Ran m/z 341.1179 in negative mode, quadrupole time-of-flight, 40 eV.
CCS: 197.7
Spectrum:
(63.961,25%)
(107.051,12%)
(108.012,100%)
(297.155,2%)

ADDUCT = [M-H]-
FORMULA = C15H22N2O5S
FRAGMENTS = 108.012 C2H6NO2S-, 107.051 C7H7O-, 63.961 O2S-
GROUPS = carboxylic acid, methoxy, tertiary amine, sulfonamide, benzene ring, pyrrolidine
SMILES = c1cc(C(=O)O)cc(CN2CCC(S(=O)(=O)NCC)C2)c1OC
